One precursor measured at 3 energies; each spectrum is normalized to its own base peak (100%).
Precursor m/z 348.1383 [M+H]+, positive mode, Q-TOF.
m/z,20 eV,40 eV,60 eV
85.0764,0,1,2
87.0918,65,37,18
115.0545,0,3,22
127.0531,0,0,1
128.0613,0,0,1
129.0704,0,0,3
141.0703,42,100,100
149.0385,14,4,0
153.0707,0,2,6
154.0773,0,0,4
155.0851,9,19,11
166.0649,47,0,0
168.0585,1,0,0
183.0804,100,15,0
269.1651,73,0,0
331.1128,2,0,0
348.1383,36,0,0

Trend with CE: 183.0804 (C13H11O+) dominant early, 141.0703 (C11H9+) dominant late.
- Which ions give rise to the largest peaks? 269.1651 C17H21N2O+, 183.0804 C13H11O+, 166.0649 C12H8N+, 141.0703 C11H9+, 87.0918 C4H11N2+
- Chemical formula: C17H21N3O3S
- Write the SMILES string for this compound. NS(=O)(=O)N1CCN(C(=O)CCc2ccc3ccccc3c2)CC1
